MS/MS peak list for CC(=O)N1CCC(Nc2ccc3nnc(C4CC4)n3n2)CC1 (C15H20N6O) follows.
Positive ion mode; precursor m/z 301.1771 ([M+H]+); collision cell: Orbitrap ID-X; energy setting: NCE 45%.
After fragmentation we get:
│ Peak m/z │ rel. int. │ Ion │
│ 54.0337 │ 23 │ C3H4N+ │
│ 56.0493 │ 13 │ C3H6N+ │
│ 82.0649 │ 15 │ C5H8N+ │
│ 84.0805 │ 96 │ C5H10N+ │
│ 112.0754 │ 6 │ C6H10NO+ │
│ 126.0912 │ 11 │ C7H12NO+ │
│ 161.0819 │ 7 │ C8H9N4+ │
│ 176.0931 │ 100 │ C8H10N5+ │
│ 188.0931 │ 30 │ C9H10N5+ │
│ 301.1772 │ 52 │ C15H21N6O+ │
